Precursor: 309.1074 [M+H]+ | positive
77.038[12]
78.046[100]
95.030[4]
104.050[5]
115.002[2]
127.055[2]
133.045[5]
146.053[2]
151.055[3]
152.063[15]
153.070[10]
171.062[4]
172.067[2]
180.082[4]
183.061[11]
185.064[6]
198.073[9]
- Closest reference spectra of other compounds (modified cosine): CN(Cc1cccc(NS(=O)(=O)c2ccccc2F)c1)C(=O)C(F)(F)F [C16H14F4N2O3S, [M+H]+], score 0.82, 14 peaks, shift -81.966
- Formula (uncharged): C15H17FN2O2S
- Fragmentation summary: 104.050 C7H6N+; 95.030 C6H4F+; 78.046 C6H6+; 77.038 C6H5+
- Any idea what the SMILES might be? CN(C)Cc1cccc(NS(=O)(=O)c2cccc(F)c2)c1
- Instrument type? Bruker timsTOF Pro 2
- Energy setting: 60 eV
- Collision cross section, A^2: 171.0
